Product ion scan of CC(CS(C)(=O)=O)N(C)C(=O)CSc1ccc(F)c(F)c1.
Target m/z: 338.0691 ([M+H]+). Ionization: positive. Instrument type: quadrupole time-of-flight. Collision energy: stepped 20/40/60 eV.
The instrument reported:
strong (>30%): 152.075 [C5H14NO2S+]
medium (5-30%): 95.017 [C2H7O2S+] 154.071 159.008 338.070 [C13H18F2NO3S2+]
weak (<5%): 72.081 [C4H10N+] 164.075 [C6H14NO2S+] 258.076 [C12H14F2NOS+]
Ion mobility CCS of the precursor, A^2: 166.9
